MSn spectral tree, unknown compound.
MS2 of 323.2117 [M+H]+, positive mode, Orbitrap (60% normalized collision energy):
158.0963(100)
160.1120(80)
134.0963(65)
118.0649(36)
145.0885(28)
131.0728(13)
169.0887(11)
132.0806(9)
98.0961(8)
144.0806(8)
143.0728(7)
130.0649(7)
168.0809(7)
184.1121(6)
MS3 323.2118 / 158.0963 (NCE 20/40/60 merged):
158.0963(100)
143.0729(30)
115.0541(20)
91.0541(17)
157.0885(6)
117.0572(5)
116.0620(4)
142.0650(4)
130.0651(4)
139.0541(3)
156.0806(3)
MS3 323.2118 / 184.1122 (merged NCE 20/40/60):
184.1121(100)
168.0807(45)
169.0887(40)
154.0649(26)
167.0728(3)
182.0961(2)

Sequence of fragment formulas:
C21H27N2O+, minus C10H15NO gives C11H12N+
C21H27N2O+, minus C8H13NO gives C13H14N+
Q: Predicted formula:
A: C21H26N2O
Q: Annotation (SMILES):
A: Cc1ccc(NCC(O)Cn2c(C)c(C)c3ccccc32)cc1C
Q: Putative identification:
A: 1-(2,3-dimethyl-1H-indol-1-yl)-3-[(3,4-dimethylphenyl)amino]propan-2-ol
